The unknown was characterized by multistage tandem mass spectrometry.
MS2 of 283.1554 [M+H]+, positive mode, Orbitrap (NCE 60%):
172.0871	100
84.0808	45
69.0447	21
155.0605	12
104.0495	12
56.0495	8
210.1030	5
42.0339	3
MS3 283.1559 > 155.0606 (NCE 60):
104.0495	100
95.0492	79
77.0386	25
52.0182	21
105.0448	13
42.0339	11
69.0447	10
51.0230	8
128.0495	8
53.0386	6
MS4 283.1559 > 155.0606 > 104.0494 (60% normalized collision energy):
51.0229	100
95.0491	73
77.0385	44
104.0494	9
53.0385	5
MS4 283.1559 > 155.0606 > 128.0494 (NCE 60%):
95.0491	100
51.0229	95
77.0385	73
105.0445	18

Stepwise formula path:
C16H19N4O+ -(C6H12N2O)-> C10H7N2+ -(C3HN)-> C7H6N+
C16H19N4O+ -(C6H12N2O)-> C10H7N2+ -(CHN)-> C9H6N+
formula	C16H18N4O
smiles	C1(=O)NCCCCC1Nc1ccnc(-c2ccccc2)n1
